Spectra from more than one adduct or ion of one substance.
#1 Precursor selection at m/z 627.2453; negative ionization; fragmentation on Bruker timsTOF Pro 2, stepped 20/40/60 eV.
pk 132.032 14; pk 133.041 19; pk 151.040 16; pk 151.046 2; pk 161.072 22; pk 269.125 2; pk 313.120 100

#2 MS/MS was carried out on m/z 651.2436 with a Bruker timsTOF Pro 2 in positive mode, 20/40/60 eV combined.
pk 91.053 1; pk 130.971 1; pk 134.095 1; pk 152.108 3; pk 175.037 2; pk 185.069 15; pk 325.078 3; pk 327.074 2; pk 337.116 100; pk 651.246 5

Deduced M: 314.1263 from 627.2453 as [2M-H]-, 314.1272 from 651.2436 as [2M+Na]+.
Q: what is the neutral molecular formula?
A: C17H18N2O4
Q: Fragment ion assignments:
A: from the [2M-H]- precursor, 313.120 C17H17N2O4-; 161.072 C9H9N2O-; 151.040 C8H7O3-; 133.041 C7H5N2O-
Q: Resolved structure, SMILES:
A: CCOc1ccc(C#N)cc1NC(=O)C1CC=CCC1C(=O)O
